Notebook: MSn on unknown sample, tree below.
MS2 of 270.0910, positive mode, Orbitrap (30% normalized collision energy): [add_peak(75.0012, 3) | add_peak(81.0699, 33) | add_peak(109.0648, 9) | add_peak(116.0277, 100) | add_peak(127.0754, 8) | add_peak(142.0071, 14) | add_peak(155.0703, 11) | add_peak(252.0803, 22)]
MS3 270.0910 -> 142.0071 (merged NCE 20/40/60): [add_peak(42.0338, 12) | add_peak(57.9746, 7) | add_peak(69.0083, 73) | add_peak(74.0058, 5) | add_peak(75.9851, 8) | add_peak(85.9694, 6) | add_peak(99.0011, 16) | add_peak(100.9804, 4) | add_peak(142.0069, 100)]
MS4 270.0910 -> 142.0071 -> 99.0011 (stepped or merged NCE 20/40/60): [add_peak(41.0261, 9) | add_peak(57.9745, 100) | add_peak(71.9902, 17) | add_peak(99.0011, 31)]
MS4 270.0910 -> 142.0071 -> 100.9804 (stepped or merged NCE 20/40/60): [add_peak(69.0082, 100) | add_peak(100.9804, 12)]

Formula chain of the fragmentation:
C11H16N3O3S+ -(C7H12O2)-> C4H4N3OS+ -(CHNO)-> C3H3N2S+
C11H16N3O3S+ -(C7H12O2)-> C4H4N3OS+ -(C2H3N)-> C2HN2OS+
PRECURSOR_TYPE:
[M+H]+
Formula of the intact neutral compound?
C11H15N3O3S
Suggested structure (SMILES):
Cc1nnc(NC(=O)C2CCCCC2C(=O)O)s1
Known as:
2-[(5-methyl-1,3,4-thiadiazol-2-yl)carbamoyl]cyclohexane-1-carboxylic Acid
